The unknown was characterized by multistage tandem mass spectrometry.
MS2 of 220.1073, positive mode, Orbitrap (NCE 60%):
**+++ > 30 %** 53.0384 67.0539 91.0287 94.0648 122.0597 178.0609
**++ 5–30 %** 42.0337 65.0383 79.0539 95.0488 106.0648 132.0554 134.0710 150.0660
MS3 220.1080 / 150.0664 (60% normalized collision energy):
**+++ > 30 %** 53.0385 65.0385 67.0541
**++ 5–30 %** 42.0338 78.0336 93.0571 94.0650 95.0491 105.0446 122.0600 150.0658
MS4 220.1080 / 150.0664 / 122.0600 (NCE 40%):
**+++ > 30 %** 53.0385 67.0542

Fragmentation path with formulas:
C11H14N3O2+, minus C4H6O gives C7H8N3O+, minus N2 gives C7H8NO+
Fragmented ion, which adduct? [M+H]+. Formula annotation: C11H13N3O2. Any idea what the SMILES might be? C(=O)(O)c1cc(C)nc2c1cnn2C(C)C.
